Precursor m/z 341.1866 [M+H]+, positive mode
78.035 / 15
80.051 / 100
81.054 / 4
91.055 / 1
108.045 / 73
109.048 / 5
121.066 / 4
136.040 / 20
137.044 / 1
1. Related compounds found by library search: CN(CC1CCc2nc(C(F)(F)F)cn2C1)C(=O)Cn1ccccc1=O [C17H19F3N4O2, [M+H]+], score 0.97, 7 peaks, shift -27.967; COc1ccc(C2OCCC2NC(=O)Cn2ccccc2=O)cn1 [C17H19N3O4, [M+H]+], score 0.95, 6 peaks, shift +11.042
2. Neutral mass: 340.1787
3. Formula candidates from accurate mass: C11H26FN6O3P (+1.5 ppm), C20H24N2O3 (+1.9 ppm), C15H22F2N6O (-8.8 ppm); 41 CHNOPSFCl formulas within 10 ppm
4. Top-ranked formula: C20H24N2O3
5. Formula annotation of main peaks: 136.040 C7H6NO2+; 121.066 C8H9O+; 108.045 C6H6NO+; 80.051 C5H6N+; 78.035 C5H4N+
6. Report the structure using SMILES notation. COc1ccc(C2CCCCCN2C(=O)Cn2ccccc2=O)cc1
7. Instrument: Bruker timsTOF Pro 2
8. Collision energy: 60 eV
9. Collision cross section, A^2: 177.0
